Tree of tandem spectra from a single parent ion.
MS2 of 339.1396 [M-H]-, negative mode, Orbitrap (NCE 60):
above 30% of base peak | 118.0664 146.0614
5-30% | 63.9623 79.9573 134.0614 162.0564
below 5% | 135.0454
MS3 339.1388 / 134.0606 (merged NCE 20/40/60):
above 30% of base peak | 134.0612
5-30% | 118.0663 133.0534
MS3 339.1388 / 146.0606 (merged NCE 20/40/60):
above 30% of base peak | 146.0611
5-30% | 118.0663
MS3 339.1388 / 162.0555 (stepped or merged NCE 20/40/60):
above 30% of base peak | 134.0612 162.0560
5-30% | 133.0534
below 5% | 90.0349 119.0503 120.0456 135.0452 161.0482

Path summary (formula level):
C16H23N2O4S-, minus C8H15NO3S gives C8H8NO-
C16H23N2O4S-, minus C7H15NO3S gives C9H8NO-
C16H23N2O4S-, minus C7H15NO2S gives C9H8NO2-
formula	C16H24N2O4S
name	3-(3-{[cyclohexyl(methyl)sulfamoyl]amino}phenyl)propanoic acid
smiles	c1ccc(CCC(=O)O)cc1NS(=O)(=O)N(C)C1CCCCC1
